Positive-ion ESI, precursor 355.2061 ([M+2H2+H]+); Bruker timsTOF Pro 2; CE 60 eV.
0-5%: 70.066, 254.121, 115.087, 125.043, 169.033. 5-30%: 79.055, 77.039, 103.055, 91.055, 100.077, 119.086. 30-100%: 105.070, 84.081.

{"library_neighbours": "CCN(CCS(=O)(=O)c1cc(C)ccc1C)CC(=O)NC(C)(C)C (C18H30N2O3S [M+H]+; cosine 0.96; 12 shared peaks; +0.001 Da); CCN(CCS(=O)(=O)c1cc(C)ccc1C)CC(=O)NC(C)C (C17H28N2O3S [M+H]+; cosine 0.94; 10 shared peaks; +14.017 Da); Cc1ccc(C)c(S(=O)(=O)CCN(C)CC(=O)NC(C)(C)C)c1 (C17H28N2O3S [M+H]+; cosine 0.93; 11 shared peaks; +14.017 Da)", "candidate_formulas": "C18H26N2O3S (+3.2 ppm), C16H28FO5P (+4.8 ppm), C15H24F2N2O5 (+6.3 ppm); 50 CHNOPSFCl formulas within 10 ppm", "formula": "C18H26N2O3S", "fragments": "105.070 C8H9+, 103.055 C8H7+, 100.077 C5H10NO+, 91.055 C7H7+, 84.081 C5H10N+, 79.055 C6H7+, 77.039 C6H5+, 70.066 C4H8N+", "groups": "amide; sulfone; primary amine; benzene ring; pyrrolidine", "smiles": "c1cc(C)cc(S(=O)(=O)C2(C(=O)N3CCC(N)C3)CCCC2)c1C"}
